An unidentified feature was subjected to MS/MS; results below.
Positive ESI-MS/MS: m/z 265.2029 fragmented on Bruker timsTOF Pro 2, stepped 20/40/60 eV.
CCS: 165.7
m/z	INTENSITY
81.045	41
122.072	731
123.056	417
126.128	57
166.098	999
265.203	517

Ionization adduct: [M+H]+
Neutral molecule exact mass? 264.1950
Elemental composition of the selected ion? C14H25N4O+
Formula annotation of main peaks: 166.098 C8H12N3O+, 126.128 C8H16N+, 123.056 C6H7N2O+, 122.072 C6H8N3+, 81.045 C4H5N2+
Ion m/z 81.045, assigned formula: C4H5N2+
Mass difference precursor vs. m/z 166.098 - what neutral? C6H13N
Which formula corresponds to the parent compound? C14H24N4O
Q: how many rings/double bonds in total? 5
What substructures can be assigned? amide, tertiary amine, piperidine, pyrazole
Output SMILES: Cc1cc(C(=O)NCCN2CCCC(C)C2)nn1C
